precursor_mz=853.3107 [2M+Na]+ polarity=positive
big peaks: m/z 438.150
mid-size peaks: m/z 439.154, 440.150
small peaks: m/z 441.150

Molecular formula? C18H29N3O4S2. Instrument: Bruker timsTOF Pro 2. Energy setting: 40 eV. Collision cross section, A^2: 275.4.
